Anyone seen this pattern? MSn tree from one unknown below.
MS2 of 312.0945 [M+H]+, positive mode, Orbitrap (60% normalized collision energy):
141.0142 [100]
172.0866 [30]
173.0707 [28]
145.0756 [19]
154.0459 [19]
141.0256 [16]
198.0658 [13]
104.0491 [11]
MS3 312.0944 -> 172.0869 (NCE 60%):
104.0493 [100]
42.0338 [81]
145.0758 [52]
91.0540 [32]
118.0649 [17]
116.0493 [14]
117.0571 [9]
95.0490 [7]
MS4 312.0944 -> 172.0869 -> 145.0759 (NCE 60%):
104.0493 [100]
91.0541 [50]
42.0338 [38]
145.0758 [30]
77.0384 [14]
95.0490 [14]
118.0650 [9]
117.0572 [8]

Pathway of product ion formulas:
C17H12F2N3O+ -(C7H2F2O)-> C10H10N3+ -(CHN)-> C9H9N2+
- What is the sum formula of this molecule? C17H11F2N3O
- SMILES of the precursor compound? O=C(Nc1cnc(-c2ccccc2)nc1)c1ccc(F)c(F)c1
